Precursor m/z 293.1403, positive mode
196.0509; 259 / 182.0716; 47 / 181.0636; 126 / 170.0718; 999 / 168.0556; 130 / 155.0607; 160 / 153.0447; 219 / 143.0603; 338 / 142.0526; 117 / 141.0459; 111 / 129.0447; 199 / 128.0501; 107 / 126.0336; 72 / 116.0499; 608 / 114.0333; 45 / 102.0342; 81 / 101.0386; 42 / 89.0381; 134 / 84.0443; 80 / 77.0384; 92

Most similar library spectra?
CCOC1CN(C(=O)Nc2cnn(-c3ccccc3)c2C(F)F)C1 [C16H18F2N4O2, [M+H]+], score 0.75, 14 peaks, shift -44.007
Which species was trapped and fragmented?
[M+H]+
Molecular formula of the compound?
C17H16N4O
Can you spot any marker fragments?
77.0384 = phenyl
Substructures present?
lactam; nitrile; benzene ring; pyridine
SMILES:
N#Cc1cnc2ccccc2c1NC1CC(=O)N(C2CC2)C1
Which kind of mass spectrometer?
Bruker timsTOF Pro 2
CE:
60 eV
Collision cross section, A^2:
173.4
